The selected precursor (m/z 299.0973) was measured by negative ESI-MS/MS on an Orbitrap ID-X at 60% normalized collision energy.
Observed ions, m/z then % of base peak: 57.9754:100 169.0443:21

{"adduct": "[M-H]-", "formula": "C15H16N4OS", "fragments": "169.0443 C7H9N2OS-", "groups": "thioether, benzene ring, imidazole, pyrimidine", "smiles": "CCCc1cc(=O)nc(SCc2nc3ccccc3[nH]2)[nH]1"}
